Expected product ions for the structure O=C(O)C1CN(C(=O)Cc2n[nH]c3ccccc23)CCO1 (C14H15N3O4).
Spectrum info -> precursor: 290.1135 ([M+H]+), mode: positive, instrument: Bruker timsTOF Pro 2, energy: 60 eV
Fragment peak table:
131.061/100.0;104.050/44.1;103.055/5.1;86.061/7.9;77.039/30.2
